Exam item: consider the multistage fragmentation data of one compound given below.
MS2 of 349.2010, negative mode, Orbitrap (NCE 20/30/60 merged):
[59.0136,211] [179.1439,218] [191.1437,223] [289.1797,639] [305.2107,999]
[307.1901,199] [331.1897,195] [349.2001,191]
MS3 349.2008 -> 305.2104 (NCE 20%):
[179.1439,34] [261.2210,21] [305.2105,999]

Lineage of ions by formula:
C20H29O5- -(CO2)-> C19H29O3-
Adduct	[M-H]-
Formula	C20H30O5
Smiles	CCC=CCC1C(=O)C=CC1(CCCCCCCC(=O)O)OC(C)=O
